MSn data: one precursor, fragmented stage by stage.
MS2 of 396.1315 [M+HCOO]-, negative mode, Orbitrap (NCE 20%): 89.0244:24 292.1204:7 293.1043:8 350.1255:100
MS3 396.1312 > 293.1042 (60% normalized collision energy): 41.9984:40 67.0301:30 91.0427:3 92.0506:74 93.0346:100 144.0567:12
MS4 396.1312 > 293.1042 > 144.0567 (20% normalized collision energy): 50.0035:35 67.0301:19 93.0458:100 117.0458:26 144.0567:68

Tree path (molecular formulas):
C19H18N5O5- -(C3H5NO3)-> C16H13N4O2- -(C8H7NO2)-> C8H6N3-
Based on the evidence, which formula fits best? C18H17N5O3
Q: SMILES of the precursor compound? c1cn(-c2cc(CNC(=O)c3ccc(OCC(N)=O)cc3)ccn2)cn1
